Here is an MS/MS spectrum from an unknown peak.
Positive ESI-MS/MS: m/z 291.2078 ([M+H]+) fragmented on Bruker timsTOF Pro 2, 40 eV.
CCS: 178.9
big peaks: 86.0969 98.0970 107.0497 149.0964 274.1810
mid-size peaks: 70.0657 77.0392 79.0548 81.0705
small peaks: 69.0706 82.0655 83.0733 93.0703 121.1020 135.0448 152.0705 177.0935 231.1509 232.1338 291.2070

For [M+H]+ the neutral molecule weighs 291.2078 - 1.0073 = 290.2005.
Neutral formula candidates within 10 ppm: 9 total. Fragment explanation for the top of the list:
C17H26N2O2 +3.8 ppm, 100%
C12H27ClN6 +6.7 ppm, 71%
C12H24F2N6 -8.7 ppm, 60%
Flag: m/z 177.0935 has no C12H27ClN6-derived formula; C17H26N2O2 gives C11H13O2+.
Formula C17H26N2O2 matches the most product ion signal (+3.8 ppm, 6 rings plus double bonds).
The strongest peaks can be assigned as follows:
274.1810 C17H24NO2+, loss of ammonia (H3N)
149.0964 C10H13O+, loss of C7H14N2O
107.0497 C7H7O+, loss of C10H20N2O
98.0970 C6H12N+, loss of C11H15NO2
86.0969 C5H12N+, loss of C12H15NO2
Substructure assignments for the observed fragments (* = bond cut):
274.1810 *CCC(NC(=O)Cc1cccc(OC(C)C)c1)C(*)(C)C
149.0964 *Cc1cccc(OC(C)C)c1
107.0497 *Cc1cccc(O*)c1
98.0970 *C1CCNC1(C)C
Record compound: N-(2,2-dimethylpyrrolidin-3-yl)-2-[3-(propan-2-yloxy)phenyl]acetamide [C17H26N2O2] CC(C)Oc1cccc(CC(=O)NC2CCNC2(C)C)c1
